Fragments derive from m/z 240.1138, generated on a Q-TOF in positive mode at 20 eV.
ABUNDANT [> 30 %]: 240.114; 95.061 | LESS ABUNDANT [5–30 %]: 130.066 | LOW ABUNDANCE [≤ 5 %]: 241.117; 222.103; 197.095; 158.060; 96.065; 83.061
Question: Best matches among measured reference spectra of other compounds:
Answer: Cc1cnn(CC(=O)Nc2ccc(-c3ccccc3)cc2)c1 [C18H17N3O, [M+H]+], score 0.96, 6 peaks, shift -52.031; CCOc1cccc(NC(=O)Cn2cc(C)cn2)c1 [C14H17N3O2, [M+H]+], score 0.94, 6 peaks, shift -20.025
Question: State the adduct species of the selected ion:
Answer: [M+H]+
Question: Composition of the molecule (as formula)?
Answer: C14H13N3O
Question: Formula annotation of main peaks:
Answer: 130.066 C9H8N+; 95.061 C5H7N2+; 83.061 C4H7N2+
Question: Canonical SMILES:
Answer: C#Cc1cccc(NC(=O)Cn2cc(C)cn2)c1
Question: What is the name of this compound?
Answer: N-(3-ethynylphenyl)-2-(4-methyl-1H-pyrazol-1-yl)acetamide
